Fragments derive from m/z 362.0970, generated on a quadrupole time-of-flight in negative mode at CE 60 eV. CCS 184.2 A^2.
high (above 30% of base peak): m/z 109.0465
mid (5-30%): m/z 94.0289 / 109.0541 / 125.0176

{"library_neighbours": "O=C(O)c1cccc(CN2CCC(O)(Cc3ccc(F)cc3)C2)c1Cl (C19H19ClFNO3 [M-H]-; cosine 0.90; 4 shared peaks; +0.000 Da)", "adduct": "[M-H]-", "neutral_mass": "363.1037", "candidate_formulas": "C12H19ClFN7OS (-0.4 ppm), C13H27Cl2NO4S (+1.4 ppm), C19H19ClFNO3 (+1.5 ppm), C10H23FN3O6PS (+3.7 ppm), C13H18FN3O8 (-9.7 ppm); 108 CHNOPSFCl formulas within 10 ppm", "formula": "C19H19ClFNO3", "fragments": "109.0465 C7H6F-", "smiles": "O=C(O)c1ccc(Cl)c(CN2CCC(O)(Cc3ccc(F)cc3)C2)c1"}
